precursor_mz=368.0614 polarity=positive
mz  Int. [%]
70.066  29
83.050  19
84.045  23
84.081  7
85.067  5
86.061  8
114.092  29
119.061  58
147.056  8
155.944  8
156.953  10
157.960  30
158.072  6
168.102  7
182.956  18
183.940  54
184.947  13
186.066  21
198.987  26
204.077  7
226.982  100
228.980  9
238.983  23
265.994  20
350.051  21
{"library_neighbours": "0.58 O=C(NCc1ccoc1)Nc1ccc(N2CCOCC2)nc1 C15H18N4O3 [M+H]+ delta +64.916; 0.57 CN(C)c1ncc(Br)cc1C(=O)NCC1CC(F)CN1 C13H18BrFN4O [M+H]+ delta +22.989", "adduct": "[M+H]+", "formula": "C15H18BrN3O3", "precursor_ion": "C15H19BrN3O3+", "fragments": "226.982 C8H8BrN2O+; 183.940 C6H3BrNO+; 157.960 C5H5BrN+; 119.061 C7H7N2+; 70.066 C4H8N+", "rdbe": "8", "smiles": "c1cc(C(=O)NC2CCN(C3CCOCC3)C2=O)c(Br)cn1", "instrument": "Bruker timsTOF Pro 2", "collision_energy": "40 eV", "ccs": "187.1"}
